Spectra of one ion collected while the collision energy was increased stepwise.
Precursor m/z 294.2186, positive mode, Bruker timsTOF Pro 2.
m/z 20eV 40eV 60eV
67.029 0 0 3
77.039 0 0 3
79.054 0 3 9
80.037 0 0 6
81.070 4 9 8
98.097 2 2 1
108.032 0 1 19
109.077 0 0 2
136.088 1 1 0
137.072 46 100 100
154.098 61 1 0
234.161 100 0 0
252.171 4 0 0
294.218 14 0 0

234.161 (C13H20N3O+) is most intense at low collision energy but is overtaken by 137.072 (C7H9N2O+) at high collision energy.
{"adduct": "[M+H]+", "formula": "C16H27N3O2", "smiles": "CCCc1cc(C(=O)NC2CCC(OC(C)C)CC2)[nH]n1"}
